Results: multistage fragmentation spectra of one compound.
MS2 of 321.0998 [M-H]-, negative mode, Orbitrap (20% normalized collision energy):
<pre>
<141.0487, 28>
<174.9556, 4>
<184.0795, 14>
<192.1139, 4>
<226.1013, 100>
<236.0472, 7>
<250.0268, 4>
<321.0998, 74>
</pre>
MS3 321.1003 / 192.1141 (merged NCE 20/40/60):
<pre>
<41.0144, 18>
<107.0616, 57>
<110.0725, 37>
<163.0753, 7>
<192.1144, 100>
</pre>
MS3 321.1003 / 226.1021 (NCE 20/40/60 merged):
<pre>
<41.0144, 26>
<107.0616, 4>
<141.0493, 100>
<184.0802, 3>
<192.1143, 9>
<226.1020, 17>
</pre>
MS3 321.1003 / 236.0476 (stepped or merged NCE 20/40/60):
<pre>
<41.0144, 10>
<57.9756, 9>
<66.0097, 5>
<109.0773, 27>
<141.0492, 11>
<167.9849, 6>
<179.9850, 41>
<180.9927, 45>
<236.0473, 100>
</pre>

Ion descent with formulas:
C12H16F3N4OS-, minus C4H7NO gives C8H9F3N3S-
1. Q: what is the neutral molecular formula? C12H17F3N4OS
2. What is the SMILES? CCCNC(=O)C1CCCN(c2nc(C(F)(F)F)ns2)C1
